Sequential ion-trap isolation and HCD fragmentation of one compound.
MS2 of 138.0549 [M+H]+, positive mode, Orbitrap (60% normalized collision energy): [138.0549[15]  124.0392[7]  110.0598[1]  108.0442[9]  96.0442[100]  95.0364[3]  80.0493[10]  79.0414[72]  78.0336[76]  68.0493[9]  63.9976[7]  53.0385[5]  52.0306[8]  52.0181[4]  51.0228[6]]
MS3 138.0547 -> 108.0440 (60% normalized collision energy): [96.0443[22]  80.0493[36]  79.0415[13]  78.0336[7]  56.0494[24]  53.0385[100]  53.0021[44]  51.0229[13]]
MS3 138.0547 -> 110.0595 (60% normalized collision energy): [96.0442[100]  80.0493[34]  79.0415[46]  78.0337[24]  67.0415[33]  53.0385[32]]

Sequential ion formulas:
C7H8NO2+ -(CH2O)-> C6H6NO+
C7H8NO2+ -(CO)-> C6H8NO+
{"formula": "C7H7NO2", "np_class": "Alkaloids > Nicotinic acid alkaloids > Pyridine alkaloids", "name": "Methyl nicotinate", "smiles": "COC(=O)c1cccnc1", "reported_from": "Annona muricata"}
